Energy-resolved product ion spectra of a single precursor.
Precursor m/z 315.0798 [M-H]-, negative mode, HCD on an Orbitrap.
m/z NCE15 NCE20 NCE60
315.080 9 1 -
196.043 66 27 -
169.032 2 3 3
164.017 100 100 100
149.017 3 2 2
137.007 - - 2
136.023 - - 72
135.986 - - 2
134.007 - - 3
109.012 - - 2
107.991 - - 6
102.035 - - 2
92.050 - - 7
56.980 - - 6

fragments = 196.043 C9H10NO2S-; 164.017 C8H6NOS-; 136.023 C7H6NS-
formula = C16H16N2O3S
smiles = COC(=O)c1c(NC(=O)Nc2ccccc2)sc2c1CCC2
